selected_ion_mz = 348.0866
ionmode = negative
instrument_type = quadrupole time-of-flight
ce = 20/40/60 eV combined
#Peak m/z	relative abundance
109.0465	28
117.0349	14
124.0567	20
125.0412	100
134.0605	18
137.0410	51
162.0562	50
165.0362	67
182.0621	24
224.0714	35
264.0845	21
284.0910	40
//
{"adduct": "[M-H]-", "neutral_mass": "349.0937", "fragments": "165.0362 C9H6FO2-, 162.0562 C9H8NO2-, 137.0410 C8H6FO-, 125.0412 C7H6FO-, 109.0465 C4H7F2O-", "formula": "C15H15F4NO4", "rdbe": "7", "smiles": "Cc1ccc(F)c(OCC(=O)N2CCC(C(=O)O)(C(F)(F)F)C2)c1"}
